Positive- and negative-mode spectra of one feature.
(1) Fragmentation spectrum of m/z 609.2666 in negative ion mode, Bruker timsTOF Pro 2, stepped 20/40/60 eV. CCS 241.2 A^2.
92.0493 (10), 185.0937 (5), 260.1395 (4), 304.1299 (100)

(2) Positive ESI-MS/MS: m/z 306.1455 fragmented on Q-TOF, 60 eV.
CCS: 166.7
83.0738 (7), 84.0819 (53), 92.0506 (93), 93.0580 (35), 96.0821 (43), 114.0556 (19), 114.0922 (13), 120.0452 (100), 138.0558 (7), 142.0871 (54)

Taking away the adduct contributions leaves 305.1369 from 609.2666 as [2M-H]-; 305.1382 from 306.1455 as [M+H]+.
formula	C15H19N3O4
fragments	from the [2M-H]- precursor, 304.1299 C15H18N3O4-, 260.1395 C14H18N3O2-, 185.0937 C8H13N2O3-, 92.0493 C6H6N-
smiles	O=C(O)CN1CCCCC(NC(=O)Cc2cccnc2)C1=O
